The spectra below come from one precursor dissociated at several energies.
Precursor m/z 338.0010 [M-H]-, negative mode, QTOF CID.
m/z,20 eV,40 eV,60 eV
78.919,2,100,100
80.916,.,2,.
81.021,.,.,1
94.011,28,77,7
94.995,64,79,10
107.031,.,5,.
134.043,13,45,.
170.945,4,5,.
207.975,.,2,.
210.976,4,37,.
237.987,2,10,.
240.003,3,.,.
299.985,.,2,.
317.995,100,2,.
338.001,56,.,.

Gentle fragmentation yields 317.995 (C12H11BrF2NO2-) as the main ion, while stronger fragmentation makes 78.919 (Br-) the main ion.
What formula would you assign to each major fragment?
317.995 C12H11BrF2NO2-, 237.987 C10H9BrNO-, 210.976 C9H8BrO-, 134.043 C5H6F2NO-, 94.011 C2H2F2NO-, 78.919 Br-
Write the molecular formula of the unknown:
C12H13BrF3NO2
Proposed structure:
O=C(NCC(CO)Cc1cc(Br)ccc1F)C(F)F
Putative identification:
N-{2-[(5-bromo-2-fluorophenyl)methyl]-3-hydroxypropyl}-2,2-difluoroacetamide
